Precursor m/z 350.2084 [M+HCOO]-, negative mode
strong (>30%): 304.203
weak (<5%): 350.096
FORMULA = C17H27N3O2
INSTRUMENT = Orbitrap ID-X
COLLISION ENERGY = 20% (normalized)
